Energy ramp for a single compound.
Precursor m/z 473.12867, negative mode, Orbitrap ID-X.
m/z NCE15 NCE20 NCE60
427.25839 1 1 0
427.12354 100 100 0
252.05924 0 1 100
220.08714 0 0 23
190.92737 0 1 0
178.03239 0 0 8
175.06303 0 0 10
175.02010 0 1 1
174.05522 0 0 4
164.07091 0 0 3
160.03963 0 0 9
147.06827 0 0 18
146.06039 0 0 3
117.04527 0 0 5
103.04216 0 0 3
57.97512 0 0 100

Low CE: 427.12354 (C24H19N4O2S-) most intense. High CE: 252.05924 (C14H10N3S-) most intense.
Question: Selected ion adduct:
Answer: [M+HCOO]-
Question: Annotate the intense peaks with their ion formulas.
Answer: 427.12354 C24H19N4O2S-; 252.05924 C14H10N3S-; 220.08714 C14H10N3-
Question: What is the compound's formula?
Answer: C24H20N4O2S
Question: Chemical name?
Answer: N-(4-{[(4,5-diphenyl-4H-1,2,4-triazol-3-yl)sulfanyl]acetyl}phenyl)acetamide
Question: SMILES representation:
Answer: c1(C(=O)CSc2nnc(-c3ccccc3)n2-c2ccccc2)ccc(NC(C)=O)cc1
